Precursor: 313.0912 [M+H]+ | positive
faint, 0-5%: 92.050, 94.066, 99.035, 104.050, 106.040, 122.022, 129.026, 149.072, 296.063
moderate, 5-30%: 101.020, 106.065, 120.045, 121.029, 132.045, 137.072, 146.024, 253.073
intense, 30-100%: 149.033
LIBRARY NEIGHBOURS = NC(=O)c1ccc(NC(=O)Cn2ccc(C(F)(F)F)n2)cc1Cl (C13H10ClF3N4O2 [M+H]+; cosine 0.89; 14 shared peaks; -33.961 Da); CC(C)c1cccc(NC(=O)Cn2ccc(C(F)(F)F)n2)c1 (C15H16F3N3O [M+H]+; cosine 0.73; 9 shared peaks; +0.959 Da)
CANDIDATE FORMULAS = C8H17FN6O2S2 (+0.3 ppm), C13H11F3N4O2 (+1.6 ppm), C14H20Cl2F2O (-6.4 ppm), C10H17F5O3S (+6.6 ppm), C12H17N4O2PS (+9.4 ppm); 61 CHNOPSFCl formulas within 10 ppm
FORMULA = C13H11F3N4O2
SMILES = NC(=O)c1ccc(NC(=O)Cn2ccc(C(F)(F)F)n2)cc1
INSTRUMENT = Bruker timsTOF Pro 2
COLLISION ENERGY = 40 eV
CCS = 174.1
